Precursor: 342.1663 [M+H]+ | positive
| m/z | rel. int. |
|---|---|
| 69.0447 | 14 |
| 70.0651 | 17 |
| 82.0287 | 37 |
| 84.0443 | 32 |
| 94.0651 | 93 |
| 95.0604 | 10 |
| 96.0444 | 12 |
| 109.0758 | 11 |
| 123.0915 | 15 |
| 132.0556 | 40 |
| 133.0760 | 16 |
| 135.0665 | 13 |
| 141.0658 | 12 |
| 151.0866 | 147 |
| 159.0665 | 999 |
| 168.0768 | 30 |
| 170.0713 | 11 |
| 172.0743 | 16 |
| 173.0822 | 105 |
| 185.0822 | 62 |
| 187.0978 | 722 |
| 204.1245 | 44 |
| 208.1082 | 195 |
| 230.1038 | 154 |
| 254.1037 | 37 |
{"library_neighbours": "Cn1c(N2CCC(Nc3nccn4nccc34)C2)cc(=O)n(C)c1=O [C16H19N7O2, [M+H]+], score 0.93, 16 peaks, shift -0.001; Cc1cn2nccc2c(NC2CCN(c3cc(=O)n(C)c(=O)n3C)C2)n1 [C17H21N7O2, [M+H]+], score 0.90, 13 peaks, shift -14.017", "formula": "C16H19N7O2", "smiles": "Cn1c(N2CCC(Nc3ncnn4cccc34)C2)cc(=O)n(C)c1=O", "instrument": "Orbitrap ID-X", "collision_energy": "45% (normalized)"}
